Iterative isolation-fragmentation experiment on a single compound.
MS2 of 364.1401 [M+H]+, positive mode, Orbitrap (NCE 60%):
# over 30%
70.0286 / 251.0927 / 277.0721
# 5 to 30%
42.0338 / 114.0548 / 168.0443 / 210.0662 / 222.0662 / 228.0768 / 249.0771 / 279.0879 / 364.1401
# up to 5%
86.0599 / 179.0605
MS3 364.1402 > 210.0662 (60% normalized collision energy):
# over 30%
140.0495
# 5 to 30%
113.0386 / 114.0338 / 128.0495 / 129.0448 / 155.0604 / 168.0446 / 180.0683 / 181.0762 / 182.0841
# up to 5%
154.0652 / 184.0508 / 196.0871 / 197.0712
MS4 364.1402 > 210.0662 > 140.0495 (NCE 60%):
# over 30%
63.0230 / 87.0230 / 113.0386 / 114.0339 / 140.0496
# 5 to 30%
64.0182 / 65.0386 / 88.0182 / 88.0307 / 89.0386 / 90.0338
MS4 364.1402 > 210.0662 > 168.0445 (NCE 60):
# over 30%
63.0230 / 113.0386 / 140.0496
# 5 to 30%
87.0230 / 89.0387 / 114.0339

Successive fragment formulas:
C19H18N5O3+ -(C7H10N2O2)-> C12H8N3O+ -(CH2N2)-> C11H6NO+
Question: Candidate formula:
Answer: C19H17N5O3
Question: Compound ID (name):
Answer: Serabelisib
Question: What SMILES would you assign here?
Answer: Nc1nc2cc(-c3ccc4ncc(C(=O)N5CCOCC5)n4c3)ccc2o1
